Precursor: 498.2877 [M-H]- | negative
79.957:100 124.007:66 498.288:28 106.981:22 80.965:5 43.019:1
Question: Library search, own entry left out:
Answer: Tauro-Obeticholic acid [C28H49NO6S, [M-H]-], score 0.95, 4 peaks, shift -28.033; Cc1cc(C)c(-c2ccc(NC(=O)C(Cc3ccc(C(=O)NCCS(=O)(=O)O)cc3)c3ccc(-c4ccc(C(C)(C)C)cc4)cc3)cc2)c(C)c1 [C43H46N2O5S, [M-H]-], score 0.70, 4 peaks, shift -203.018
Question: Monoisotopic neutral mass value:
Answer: 499.2968
Question: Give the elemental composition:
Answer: C26H45NO6S
Question: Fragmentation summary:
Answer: 124.007 C2H6NO3S-, 106.981 C2H3O3S-, 79.957 O3S-
Question: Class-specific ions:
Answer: 124.007 = taurine; 79.957 = SO3 radical anion
Question: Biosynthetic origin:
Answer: Terpenoids; Steroids; Cholane steroids
Question: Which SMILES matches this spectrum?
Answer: CC(CCC(=O)NCCS(=O)(=O)O)C1CCC2C3CCC4CC(O)CCC4(C)C3CC(O)C12C
Question: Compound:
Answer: Taurodeoxycholic acid
Question: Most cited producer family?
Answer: Hominidae
Question: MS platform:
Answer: Orbitrap ID-X, MSn scans merged into one pseudo-MS2
Question: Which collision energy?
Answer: NCE 20/40/60/75 merged
